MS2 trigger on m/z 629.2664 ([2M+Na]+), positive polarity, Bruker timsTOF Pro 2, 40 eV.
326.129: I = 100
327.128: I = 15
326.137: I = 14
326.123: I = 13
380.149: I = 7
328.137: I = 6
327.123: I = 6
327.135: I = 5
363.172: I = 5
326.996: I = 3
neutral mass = 303.1383
formula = C16H18FN3O2
precursor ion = C32H36F2N6NaO4+
